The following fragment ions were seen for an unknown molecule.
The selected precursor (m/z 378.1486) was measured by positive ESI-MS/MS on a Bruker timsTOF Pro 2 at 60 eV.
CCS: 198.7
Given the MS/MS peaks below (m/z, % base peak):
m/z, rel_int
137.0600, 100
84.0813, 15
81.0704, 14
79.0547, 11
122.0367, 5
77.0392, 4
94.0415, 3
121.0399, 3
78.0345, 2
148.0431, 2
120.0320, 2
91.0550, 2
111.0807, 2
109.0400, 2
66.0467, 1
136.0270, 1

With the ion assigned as [M+H]+, the free molecule has mass 378.1486 - 1.0073 = 377.1413.
Elemental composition C18H23N3O4S (+1.1 ppm, RDBE 9), picked from 99 formulas within 10 ppm.
Explaining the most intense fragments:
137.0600 C8H9O2+, loss of C10H15N3O2S
84.0813 C5H10N+, loss of C13H14N2O4S; tetrahydropyridinium (piperidine type)
81.0704 C6H9+, loss of C12H15N3O4S
79.0547 C6H7+, loss of C12H17N3O4S
77.0392 C6H5+, loss of C12H19N3O4S
Pretty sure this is CCc1oc(C(=O)Nc2ccc(S(=O)(=O)N3CCCCC3)cn2)cc1C - formula checks out as C18H23N3O4S.
